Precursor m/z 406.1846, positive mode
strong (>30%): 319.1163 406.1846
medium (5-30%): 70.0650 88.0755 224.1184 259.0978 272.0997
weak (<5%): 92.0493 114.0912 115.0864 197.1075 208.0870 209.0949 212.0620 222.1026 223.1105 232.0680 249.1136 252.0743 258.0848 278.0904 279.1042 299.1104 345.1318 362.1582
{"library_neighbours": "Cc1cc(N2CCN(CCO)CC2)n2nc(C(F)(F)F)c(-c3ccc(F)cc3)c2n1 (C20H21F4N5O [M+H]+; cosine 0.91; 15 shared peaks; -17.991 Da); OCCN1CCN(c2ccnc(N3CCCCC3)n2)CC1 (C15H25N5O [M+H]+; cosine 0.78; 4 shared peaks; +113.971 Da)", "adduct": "[M+H]+", "formula": "C20H22F3N5O", "fragments": "319.1163 C16H14F3N4+, 115.0864 C5H11N2O+, 88.0755 C4H10NO+, 70.0650 C4H8N+", "smiles": "Cc1cc(N2CCN(CCO)CC2)n2nc(C(F)(F)F)c(-c3ccccc3)c2n1", "instrument": "Orbitrap ID-X", "collision_energy": "NCE 20/45/60 merged"}
